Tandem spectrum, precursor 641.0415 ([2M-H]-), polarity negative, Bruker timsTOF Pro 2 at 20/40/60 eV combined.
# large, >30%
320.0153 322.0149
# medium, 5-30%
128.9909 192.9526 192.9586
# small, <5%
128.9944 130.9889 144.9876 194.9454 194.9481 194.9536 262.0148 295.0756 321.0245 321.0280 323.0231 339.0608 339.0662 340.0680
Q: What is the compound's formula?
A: C12H13ClFNO4S
Q: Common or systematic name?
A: 2-[N-(cyclopropylmethyl)-2-chloro-5-fluorobenzenesulfonamido]acetic acid
Q: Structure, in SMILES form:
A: O=C(O)CN(CC1CC1)S(=O)(=O)c1cc(F)ccc1Cl
